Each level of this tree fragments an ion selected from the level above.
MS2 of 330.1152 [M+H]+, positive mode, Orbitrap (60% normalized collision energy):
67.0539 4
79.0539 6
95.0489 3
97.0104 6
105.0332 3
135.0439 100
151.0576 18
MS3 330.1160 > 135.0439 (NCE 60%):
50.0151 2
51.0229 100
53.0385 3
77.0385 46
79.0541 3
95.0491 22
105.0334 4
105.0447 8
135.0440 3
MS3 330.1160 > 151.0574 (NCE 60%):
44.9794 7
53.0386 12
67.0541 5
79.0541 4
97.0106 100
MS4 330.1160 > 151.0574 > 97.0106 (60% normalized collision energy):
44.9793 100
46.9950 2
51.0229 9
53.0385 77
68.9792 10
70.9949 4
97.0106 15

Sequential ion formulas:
C18H20NO3S+ -(C10H13NOS)-> C8H7O2+
C18H20NO3S+ -(C9H9NO3)-> C9H11S+ -(C4H6)-> C5H5S+
Q: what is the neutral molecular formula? C18H19NO3S
Best-matching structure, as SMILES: O=C(NCc1ccc2c(c1)OCO2)C1(c2cccs2)CCCC1
